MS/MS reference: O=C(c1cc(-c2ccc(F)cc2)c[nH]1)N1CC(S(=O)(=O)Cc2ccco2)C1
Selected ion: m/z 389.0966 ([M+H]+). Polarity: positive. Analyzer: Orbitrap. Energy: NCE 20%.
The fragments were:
strong (>30%): 81.033 [C5H5O+] 188.050 [C11H7FNO+] 202.053 [C8H12NO3S+]
weak (<5%): 120.056 121.064 136.075 268.076 389.094 [C19H18FN2O4S+]
